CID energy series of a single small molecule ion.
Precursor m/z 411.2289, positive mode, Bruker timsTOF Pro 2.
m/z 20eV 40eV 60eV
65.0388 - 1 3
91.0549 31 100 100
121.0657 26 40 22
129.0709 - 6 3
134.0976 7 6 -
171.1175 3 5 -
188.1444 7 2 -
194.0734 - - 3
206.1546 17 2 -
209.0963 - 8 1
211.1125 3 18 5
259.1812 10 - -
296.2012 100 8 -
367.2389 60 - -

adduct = [M+H]+
fragments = 367.2389 C23H31N2O2+; 259.1812 C16H23N2O+; 211.1125 C15H15O+; 206.1546 C13H20NO+; 121.0657 C8H9O+; 91.0549 C7H7+
formula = C24H30N2O4
smiles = COc1ccc(C2CCCCCN2C(=O)C(C)NC(=O)OCc2ccccc2)cc1
